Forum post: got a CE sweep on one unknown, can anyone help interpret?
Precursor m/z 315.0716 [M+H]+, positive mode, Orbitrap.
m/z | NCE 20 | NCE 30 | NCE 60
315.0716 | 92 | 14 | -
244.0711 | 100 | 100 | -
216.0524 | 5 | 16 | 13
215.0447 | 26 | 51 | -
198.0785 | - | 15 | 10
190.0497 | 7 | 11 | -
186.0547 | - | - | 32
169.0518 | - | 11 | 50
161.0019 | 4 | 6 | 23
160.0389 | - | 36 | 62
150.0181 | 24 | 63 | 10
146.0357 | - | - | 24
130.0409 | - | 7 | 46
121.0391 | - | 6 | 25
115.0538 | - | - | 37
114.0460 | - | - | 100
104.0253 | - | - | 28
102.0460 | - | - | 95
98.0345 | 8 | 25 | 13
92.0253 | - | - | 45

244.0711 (C12H10N3O3+) is most intense at low collision energy but is overtaken by 114.0460 (C9H6+) at high collision energy.
{"fragments": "244.0711 C12H10N3O3+, 216.0524 C11H8N2O3+, 215.0447 C11H7N2O3+, 198.0785 C12H10N2O+, 190.0497 C10H8NO3+, 160.0389 C9H6NO2+, 121.0391 C6H5N2O+, 115.0538 C9H7+", "formula": "C14H10N4O5", "smiles": "O=C1CN(N=Cc2ccc(-c3ccc([N+](=O)[O-])cc3)o2)C(=O)N1", "name": "dantrolene"}
